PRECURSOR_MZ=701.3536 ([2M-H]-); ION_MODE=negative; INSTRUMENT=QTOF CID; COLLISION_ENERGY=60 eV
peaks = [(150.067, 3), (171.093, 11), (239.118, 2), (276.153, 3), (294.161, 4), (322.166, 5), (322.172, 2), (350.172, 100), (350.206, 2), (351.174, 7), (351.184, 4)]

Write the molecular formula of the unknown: C18H21N7O. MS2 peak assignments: 350.172 C18H20N7O-; 171.093 C11H11N2-. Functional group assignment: amide, benzene ring, piperidine, pyrazole. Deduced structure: Cc1cc(C)n(-c2ccc(C(=O)N3CCCC(c4nnn[nH]4)C3)cc2)n1.
